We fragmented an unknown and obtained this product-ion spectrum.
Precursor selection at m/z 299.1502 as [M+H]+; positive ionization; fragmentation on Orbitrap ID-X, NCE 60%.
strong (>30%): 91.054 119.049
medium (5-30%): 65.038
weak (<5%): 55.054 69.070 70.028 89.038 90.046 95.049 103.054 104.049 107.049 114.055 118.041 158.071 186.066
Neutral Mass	298.1430
Precursor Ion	C16H19N4O2+
Diagnostic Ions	91.054 = benzyl/tropylium
Formula	C16H18N4O2
Groups	amide, benzene ring, pyrrolidine
Smiles	O=C(c1cccc(Cn2ccnn2)c1)N1CC2COCC2C1
